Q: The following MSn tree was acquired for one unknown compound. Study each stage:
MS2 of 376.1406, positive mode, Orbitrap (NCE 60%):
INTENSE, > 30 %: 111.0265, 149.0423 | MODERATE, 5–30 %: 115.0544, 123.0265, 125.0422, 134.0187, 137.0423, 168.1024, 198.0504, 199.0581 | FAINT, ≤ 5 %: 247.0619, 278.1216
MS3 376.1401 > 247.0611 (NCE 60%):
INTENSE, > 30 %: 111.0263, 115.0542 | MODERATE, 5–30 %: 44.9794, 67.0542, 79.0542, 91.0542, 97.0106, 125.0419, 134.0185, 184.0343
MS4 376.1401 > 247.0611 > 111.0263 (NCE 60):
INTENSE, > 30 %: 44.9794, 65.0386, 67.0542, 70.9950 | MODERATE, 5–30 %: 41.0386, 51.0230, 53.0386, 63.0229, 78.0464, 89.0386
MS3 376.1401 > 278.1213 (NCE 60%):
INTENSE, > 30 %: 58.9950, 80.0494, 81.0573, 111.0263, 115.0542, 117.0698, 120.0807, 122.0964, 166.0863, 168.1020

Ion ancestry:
C20H26NO2S2+ -(C6H11NO2)-> C14H15S2+
C20H26NO2S2+ -(C5H6S)-> C15H20NO2S+
Which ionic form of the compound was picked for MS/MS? [M+H]+
What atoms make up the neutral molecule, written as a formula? C20H25NO2S2
Compound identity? tiagabine
Report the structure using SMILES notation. Cc1ccsc1C(=CCCN1CCCC(C(=O)O)C1)c1sccc1C
